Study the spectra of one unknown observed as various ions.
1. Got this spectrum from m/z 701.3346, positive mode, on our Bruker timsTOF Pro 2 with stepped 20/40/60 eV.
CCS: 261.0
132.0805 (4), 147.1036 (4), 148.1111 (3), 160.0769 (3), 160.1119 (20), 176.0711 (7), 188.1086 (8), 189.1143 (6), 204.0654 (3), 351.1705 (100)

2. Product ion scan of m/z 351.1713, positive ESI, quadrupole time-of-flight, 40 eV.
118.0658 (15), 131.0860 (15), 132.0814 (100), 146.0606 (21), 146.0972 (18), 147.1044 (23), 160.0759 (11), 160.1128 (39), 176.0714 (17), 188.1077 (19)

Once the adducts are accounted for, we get 350.1637 from 701.3346 as [2M+H]+; 350.1640 from 351.1713 as [M+H]+.
FORMULA: C21H22N2O3
FRAGMENTS: from the [M+H]+ precursor, 188.1077 C12H14NO+, 160.1128 C11H14N+, 147.1044 C10H13N+, 146.0606 C9H8NO+, 132.0814 C9H10N+
SMILES: CC1CCc2ccccc2N1C(=O)COc1ccc2c(c1)NC(=O)CC2
